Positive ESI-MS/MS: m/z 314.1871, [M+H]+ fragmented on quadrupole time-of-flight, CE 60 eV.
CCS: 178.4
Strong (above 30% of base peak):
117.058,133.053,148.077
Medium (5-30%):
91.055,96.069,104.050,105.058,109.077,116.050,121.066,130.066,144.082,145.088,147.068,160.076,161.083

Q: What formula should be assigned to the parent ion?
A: C18H24N3O2+
Q: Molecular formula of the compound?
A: C18H23N3O2
Q: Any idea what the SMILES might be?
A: COc1ccc2c(c1)CCCN2C(=O)Cn1ccnc1C(C)C
